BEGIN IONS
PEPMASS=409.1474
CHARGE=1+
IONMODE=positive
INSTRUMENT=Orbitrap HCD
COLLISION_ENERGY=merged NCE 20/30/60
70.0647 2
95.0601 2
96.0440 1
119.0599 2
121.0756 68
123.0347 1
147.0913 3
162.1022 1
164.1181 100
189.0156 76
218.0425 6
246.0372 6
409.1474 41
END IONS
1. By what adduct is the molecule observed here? [M+H]+
2. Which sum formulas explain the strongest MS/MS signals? 189.0156 C8H4F3O2+; 164.1181 C9H14N3+; 121.0756 C7H9N2+
3. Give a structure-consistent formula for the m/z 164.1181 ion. C9H14N3+
4. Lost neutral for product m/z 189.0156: C11H16N4O
5. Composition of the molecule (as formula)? C19H19F3N4O3
6. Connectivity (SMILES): O=C(NCC(=O)N1CCN(c2ccccn2)CC1)c1ccc(OC(F)(F)F)cc1
7. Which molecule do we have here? N-{2-OXO-2-[4-(PYRIDIN-2-YL)PIPERAZIN-1-YL]ETHYL}-4-(TRIFLUOROMETHOXY)BENZAMIDE
